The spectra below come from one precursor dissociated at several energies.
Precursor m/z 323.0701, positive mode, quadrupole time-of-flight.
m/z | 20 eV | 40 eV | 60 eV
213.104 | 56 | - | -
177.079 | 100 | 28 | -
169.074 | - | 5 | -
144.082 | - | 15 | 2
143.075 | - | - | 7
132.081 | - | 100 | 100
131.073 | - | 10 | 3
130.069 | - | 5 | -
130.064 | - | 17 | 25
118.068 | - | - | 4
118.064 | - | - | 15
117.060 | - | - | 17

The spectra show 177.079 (C10H11NO2+) as the strongest signal at low energy, with 132.081 (C9H10N+) taking its place at high energy.
How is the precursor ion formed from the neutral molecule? [M+H]+
Base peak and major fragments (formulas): 177.079 C10H11NO2+, 132.081 C9H10N+, 131.073 C9H9N+, 118.064 C8H8N+
Give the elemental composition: C14H14N2O5S
In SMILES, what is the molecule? O=C(O)C1CCN(S(=O)(=O)Cc2ccon2)c2ccccc21
